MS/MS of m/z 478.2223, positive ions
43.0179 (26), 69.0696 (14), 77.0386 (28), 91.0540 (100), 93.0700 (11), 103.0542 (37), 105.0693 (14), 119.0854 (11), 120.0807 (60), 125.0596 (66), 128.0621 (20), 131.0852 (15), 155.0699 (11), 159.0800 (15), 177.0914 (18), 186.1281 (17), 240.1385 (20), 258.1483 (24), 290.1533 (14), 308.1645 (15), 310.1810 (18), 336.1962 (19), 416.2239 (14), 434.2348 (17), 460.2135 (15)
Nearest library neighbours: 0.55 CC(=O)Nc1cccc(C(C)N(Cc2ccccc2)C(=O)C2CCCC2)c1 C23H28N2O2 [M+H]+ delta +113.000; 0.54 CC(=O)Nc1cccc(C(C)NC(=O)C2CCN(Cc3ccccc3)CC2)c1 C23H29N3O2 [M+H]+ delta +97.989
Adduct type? [M+H-H2O]+
Assigned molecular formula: C28H33NO7
Compound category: Alkaloids and derivatives / Cytochalasans
Biosynthetic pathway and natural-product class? Alkaloids / Pseudoalkaloids / Cytochalasan alkaloids
Structure, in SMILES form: CC1CC=CC2C3OC3(C)C(C)C3C(Cc4ccccc4)NC(=O)C23OC(=O)OC=CC(C)(O)C1=O
Producer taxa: Mariannaea elegans, Aspergillus flavipes, Aspergillus clavatus and others
Which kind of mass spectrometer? Orbitrap ID-X, MSn scans merged into one pseudo-MS2
Collision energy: NCE 20/30/40/60 merged
